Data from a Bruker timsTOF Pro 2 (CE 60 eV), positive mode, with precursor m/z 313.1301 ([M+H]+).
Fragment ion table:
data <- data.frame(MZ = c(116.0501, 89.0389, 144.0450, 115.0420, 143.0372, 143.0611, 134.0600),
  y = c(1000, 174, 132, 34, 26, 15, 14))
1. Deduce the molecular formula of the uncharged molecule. C16H16N4O3
2. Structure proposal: O=C(NC1COCC1Oc1cn[nH]c1)c1cccc2cc[nH]c12
